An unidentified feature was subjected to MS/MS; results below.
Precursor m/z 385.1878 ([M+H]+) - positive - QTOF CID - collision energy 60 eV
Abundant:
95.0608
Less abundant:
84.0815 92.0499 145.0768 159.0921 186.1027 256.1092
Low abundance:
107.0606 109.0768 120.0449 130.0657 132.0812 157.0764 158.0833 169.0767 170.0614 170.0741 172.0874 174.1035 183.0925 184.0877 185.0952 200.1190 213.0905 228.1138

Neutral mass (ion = [M+H]+): 385.1878 - 1.0073 = 384.1805 Da.
My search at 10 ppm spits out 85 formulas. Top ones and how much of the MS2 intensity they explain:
C13H24N10O2S +0.2 ppm, 99%
C20H24N4O4 +2.0 ppm, 99%
C18H21FN8O -4.5 ppm, 99%
C14H25N8O3P +4.7 ppm, 96%
C20H24F4N2O -5.1 ppm, 97%
Rather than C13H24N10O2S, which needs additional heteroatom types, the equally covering C20H24N4O4 is selected (+2.0 ppm, RDBE 11).
Breaking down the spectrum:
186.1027 C11H12N3+, loss of C9H13NO4
145.0768 C9H9N2+, loss of C11H16N2O4
95.0608 C5H7N2+, loss of C15H18N2O4
92.0499 C6H6N+, loss of C14H19N3O4
84.0815 C5H10N+, loss of C15H15N3O4; tetrahydropyridinium (piperidine type)
Suggested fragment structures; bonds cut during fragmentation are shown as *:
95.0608 *Cc1cnn(C)c1
92.0499 *Nc1cccc(*)c1
84.0815 *C1CCCCN1*
What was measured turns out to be Cn1cc(CCC(=O)Nc2cccc(C(=O)N3CCCCC3C(=O)O)c2)cn1, i.e. C20H24N4O4.
